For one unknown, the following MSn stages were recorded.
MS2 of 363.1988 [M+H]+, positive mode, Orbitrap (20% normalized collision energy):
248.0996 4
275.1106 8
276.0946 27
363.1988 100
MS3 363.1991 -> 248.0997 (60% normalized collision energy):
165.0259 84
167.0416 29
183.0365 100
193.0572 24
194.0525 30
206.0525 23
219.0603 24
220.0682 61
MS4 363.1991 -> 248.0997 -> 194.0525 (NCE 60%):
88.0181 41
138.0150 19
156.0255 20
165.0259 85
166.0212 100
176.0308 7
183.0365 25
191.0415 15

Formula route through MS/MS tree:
C19H25F2N4O+ -(C6H13NO)-> C13H12F2N3+ -(C4H6)-> C9H6F2N3+
Formula: C19H24F2N4O
Smiles: CCCC(C)NC(=O)C1CCCN(c2cnc3cc(F)c(F)cc3n2)C1
